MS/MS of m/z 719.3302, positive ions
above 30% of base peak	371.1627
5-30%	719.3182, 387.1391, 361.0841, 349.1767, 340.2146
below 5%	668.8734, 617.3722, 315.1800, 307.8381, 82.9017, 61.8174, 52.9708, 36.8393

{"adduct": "[2M+Na]+", "neutral_mass": "348.1699", "formula": "C19H20N6O", "instrument": "Bruker timsTOF Pro 2", "collision_energy": "stepped 20/40/60 eV", "ccs": "258.4"}
